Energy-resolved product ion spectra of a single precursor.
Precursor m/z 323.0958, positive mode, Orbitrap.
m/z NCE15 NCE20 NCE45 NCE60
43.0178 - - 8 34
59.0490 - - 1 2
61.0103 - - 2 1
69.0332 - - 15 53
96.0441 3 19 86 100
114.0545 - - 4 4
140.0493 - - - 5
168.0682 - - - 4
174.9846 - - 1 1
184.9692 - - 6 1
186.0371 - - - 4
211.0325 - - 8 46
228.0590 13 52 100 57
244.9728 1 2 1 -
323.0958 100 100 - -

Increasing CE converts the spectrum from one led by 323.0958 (C17H15N4OS+) to one led by 96.0441 (C5H6NO+).
Ionized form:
[M+H]+
Identify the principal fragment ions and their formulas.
228.0590 C12H10N3S+; 211.0325 C12H7N2S+; 96.0441 C5H6NO+
Write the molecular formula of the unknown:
C17H14N4OS
Translate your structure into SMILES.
Cc1ocnc1CNc1ncnc2sc(-c3ccccc3)cc12
